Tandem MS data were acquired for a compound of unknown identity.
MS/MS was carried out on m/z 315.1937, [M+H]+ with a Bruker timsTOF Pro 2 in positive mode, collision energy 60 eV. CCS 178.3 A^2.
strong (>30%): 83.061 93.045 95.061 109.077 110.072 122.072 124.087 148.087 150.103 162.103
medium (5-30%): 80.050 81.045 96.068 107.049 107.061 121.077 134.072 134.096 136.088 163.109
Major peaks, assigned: 162.103 C9H12N3+; 124.087 C6H10N3+; 122.072 C6H8N3+; 110.072 C5H8N3+; 93.045 C5H5N2+
State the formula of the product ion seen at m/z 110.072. C5H8N3+
Name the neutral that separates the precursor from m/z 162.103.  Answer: C7H11N3O
Neutral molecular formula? C16H22N6O
Please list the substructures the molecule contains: amide; piperidine; pyrazole
Structural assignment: Cc1cnc(C(=O)NC2CCCN(c3cc(C)nn3C)C2)cn1
